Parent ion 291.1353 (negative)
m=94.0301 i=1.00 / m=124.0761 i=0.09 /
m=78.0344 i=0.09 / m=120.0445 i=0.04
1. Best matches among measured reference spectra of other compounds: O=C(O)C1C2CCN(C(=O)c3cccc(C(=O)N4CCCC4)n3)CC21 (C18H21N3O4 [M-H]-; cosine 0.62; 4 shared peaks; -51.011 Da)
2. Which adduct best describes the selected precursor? [M-H]-
3. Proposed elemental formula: C15H20N2O4
4. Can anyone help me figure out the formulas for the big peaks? 124.0761 C7H10NO-, 120.0445 C7H6NO-, 94.0301 C5H4NO-, 78.0344 C5H4N-
5. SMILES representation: CCOc1cccnc1C(=O)NC1CCC(C(=O)O)CC1
6. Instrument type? Bruker timsTOF Pro 2
7. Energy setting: 60 eV
8. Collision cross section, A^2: 168.8
